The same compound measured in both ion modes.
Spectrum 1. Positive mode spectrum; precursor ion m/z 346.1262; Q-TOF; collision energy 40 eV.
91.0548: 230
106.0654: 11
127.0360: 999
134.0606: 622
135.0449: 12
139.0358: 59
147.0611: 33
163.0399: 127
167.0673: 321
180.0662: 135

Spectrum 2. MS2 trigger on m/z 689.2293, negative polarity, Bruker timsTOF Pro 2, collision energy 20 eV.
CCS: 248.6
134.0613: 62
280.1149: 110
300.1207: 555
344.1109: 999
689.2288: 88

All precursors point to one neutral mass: 345.1189 from 346.1262 as [M+H]+; 345.1183 from 689.2293 as [2M-H]-.
1. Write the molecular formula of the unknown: C19H17F2NO3
2. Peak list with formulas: from the [2M-H]- precursor, 344.1109 C19H16F2NO3-, 300.1207 C18H16F2NO-, 280.1149 C18H15FNO-, 134.0613 C8H8NO-
3. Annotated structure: O=C(O)Cc1cccc(C(=O)NC2(c3c(F)cccc3F)CCC2)c1
